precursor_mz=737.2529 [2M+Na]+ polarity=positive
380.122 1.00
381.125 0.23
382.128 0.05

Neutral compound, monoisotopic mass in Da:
357.1325
Which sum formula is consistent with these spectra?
C18H19N3O5
Which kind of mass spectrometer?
Bruker timsTOF Pro 2
Which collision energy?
20 eV
Collision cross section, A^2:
253.4
